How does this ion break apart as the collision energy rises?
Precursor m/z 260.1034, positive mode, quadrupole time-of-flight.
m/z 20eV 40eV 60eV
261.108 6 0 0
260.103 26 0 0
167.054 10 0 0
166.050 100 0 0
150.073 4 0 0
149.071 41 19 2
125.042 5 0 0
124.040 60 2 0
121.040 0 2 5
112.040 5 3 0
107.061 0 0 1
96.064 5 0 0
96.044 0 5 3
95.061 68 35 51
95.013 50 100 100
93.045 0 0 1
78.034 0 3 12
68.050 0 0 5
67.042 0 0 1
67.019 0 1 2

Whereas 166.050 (C8H8NO3+) is the most intense fragment under gentle conditions, 95.013 (C5H3O2+) prevails under harsh ones.
Which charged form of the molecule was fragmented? [M+H]+. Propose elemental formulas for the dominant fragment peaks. 166.050 C8H8NO3+, 149.071 C8H9N2O+, 124.040 C6H6NO2+, 95.061 C5H7N2+, 95.013 C5H3O2+, 78.034 C5H4N+. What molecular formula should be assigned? C13H13N3O3. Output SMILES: c1(NC(=O)CCNC(=O)c2ccoc2)cccnc1. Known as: 3-[(furan-3-yl)formamido]-N-(pyridin-3-yl)propanamide.
